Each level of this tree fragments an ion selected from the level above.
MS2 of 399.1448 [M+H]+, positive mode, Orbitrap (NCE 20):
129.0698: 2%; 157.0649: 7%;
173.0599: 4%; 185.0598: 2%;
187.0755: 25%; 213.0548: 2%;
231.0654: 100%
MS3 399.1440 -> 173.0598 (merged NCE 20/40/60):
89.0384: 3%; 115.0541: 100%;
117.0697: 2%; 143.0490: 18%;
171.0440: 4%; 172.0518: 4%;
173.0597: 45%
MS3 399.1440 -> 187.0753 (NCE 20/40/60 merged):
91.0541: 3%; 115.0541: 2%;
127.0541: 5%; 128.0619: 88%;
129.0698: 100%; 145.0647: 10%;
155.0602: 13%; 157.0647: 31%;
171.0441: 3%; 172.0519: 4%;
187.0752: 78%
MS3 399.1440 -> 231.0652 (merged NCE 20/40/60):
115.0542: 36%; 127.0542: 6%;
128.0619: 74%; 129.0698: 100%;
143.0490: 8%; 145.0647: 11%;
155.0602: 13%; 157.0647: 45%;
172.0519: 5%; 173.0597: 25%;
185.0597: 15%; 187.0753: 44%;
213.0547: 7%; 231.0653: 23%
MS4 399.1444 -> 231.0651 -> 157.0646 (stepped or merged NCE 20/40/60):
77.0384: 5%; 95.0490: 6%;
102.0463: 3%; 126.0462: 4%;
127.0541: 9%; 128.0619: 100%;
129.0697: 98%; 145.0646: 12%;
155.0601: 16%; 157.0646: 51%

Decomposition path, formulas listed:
C22H23O7+ -(C11H14O5)-> C11H9O2+
C22H23O7+ -(C10H12O5)-> C12H11O2+
C22H23O7+ -(C9H12O3)-> C13H11O4+ -(C2H2O3)-> C11H9O+
Q: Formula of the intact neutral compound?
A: C22H22O7
Q: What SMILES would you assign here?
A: COc1cc(C2c3cc4c(cc3CC3COC(=O)C32)OCO4)cc(OC)c1OC
Q: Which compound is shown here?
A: Deoxypodophyllotoxin
Q: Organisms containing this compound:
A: Anthriscus sylvestris, Podophyllum peltatum, Sinopodophyllum hexandrum, Hernandia ovigera and others
